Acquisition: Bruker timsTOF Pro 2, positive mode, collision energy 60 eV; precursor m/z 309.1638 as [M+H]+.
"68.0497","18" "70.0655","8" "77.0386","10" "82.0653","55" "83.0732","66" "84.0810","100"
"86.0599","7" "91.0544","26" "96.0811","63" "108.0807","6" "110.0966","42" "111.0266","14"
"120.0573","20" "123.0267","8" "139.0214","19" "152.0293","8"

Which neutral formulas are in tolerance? C16H24N2O2S (+2.2 ppm), C13H23ClF2N4 (-4.6 ppm), C12H24N2O7 (-5.9 ppm); 27 CHNOPSFCl formulas within 10 ppm
Suggest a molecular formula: C16H24N2O2S
Telltale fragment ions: 84.0810 = tetrahydropyridinium (piperidine type), 77.0386 = phenyl
Substructure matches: amide, tertiary amine, thioether, benzene ring, piperidine
Please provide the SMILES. CNC(=O)C1CCCN(CCOc2ccc(SC)cc2)C1
